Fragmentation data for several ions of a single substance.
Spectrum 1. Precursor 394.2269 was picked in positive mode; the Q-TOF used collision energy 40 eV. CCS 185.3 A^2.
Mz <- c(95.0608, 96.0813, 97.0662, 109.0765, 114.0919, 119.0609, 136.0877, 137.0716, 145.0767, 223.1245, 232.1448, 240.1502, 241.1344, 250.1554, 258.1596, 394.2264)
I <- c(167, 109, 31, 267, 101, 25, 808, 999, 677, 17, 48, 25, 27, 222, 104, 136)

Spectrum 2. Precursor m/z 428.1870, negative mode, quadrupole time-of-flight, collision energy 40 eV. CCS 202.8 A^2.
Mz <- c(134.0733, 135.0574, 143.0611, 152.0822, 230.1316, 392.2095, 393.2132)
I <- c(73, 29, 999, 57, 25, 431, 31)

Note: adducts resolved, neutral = 393.2196 from 394.2269 as [M+H]+, 393.2176 from 428.1870 as [M+Cl]-.
formula	C22H27N5O2
fragments	from the [M+H]+ precursor, 250.1554 C13H20N3O2+; 145.0767 C9H9N2+; 137.0716 C7H9N2O+; 136.0877 C7H10N3+; 109.0765 C6H9N2+
smiles	Cc1cc(CCC(=O)NC2CC(Cn3ccnc3-c3ccccc3)CC2O)[nH]n1
